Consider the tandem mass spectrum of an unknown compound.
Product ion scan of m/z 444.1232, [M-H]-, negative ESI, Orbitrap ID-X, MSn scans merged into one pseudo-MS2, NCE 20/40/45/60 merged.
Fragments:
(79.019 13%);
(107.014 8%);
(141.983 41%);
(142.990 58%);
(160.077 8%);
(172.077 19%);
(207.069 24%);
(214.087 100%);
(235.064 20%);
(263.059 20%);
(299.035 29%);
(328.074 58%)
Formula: C23H24ClNO6
Smiles: CCOc1cc(C2C3=C(CCCC3=O)NC3=C2C(=O)CCC3)cc(Cl)c1OCC(=O)O
